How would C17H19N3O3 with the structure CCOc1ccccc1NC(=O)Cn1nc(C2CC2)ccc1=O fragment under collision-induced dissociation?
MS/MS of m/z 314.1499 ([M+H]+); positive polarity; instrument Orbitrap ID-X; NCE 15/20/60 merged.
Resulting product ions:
SMALL (below 5%): [92.050, 94.065, 120.045, 122.060]
MEDIUM (5-30%): [93.058, 121.053]
LARGE (above 30% of base peak): [149.071, 177.066]
